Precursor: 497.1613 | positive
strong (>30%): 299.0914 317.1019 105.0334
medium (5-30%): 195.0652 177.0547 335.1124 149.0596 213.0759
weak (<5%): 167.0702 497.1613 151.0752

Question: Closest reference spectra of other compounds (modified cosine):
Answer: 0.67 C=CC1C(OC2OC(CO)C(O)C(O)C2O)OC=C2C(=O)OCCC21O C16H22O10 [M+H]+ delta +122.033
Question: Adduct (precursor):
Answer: [M+Na]+
Question: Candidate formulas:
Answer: C26H26N4O3S (-1.0 ppm), C19H32F2O9S (-3.0 ppm), C16H35N4O6PS2 (-3.1 ppm), C23H27FN4O4S (-3.4 ppm), C21H30O12 (-3.5 ppm); 151 CHNOPSFCl formulas within 5 ppm
Question: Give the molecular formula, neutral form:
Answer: C21H30O12
Question: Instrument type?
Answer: Orbitrap ID-X
Question: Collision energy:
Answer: 20% (normalized)
